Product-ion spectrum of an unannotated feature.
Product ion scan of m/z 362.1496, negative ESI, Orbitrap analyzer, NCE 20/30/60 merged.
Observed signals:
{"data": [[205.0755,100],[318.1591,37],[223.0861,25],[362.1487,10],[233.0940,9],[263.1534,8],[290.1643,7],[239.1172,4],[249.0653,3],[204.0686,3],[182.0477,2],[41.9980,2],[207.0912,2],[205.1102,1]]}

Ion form [M-H]-; neutral M computed as 362.1496 + 1.0073 = 363.1569.
Within 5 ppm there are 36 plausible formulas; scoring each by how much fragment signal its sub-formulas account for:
C13H25N5O5S -2.1 ppm, 98%
C11H19F2N9O3 -2.8 ppm, 95%
C21H21N3O3 -3.9 ppm, 98%
Rather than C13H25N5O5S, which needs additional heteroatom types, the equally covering C21H21N3O3 is selected (-3.9 ppm, RDBE 13).
Major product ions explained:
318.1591 C20H20N3O-, loss of carbon dioxide (CO2)
290.1643 C19H20N3-, loss of C2O3
239.1172 C15H15N2O-, loss of C6H5NO2
223.0861 C14H11N2O-, loss of C7H9NO2
205.0755 C14H9N2-, loss of C7H11NO3
Solution: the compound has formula C21H21N3O3 and SMILES CC(C)CC(NC(=O)c1cc(-c2ccccn2)nc2ccccc12)C(=O)O.
Identify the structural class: Carboxylic acids and derivatives / Amino acids, peptides, and analogues
